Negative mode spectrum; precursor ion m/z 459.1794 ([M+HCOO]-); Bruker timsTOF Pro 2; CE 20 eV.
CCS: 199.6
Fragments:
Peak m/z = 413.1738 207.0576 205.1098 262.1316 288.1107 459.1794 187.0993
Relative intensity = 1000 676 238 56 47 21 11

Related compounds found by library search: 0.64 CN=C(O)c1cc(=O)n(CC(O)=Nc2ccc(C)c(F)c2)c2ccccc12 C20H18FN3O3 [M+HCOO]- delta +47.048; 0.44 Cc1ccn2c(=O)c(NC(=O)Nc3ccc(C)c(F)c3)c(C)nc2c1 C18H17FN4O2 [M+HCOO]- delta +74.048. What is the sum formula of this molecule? C20H23FN6O3. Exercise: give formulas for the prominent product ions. 413.1738 C20H22FN6O3-; 288.1107 C13H14N5O3-; 207.0576 C10H8FN2O2-; 205.1098 C10H13N4O-. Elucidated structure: C1CN(C(=O)CNC(=O)NCc2ccc(F)cc2)CCN1c1ncccc1C(N)=O.
